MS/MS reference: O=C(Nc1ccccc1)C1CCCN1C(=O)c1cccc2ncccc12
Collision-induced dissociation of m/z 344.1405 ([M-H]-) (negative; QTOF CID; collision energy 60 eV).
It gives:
mzs: [195.057, 92.051, 128.051, 167.060, 67.020, 223.084, 182.048]
intensities: [100, 41, 26, 9, 3, 3, 2]
Ion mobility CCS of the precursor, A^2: 182.0
